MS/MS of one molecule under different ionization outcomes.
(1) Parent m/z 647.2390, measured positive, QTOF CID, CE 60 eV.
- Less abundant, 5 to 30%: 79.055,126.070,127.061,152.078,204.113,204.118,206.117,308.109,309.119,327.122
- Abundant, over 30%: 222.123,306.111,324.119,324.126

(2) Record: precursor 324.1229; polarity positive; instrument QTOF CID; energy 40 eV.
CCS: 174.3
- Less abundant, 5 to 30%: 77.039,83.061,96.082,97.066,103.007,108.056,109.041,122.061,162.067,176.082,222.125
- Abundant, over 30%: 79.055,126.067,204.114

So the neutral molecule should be 323.1159 from 647.2390 as [2M+H]+; 323.1156 from 324.1229 as [M+H]+.
formula: C14H18ClN5O2
fragments: from the [M+H]+ precursor, 222.125 C11H16N3O2+, 204.114 C11H14N3O+, 126.067 C5H8N3O+, 122.061 C7H8NO+, 79.055 C6H7+
smiles: c1(Cl)cnn(CC2CC(O)C(Nc3nc(C)cc(O)n3)C2)c1
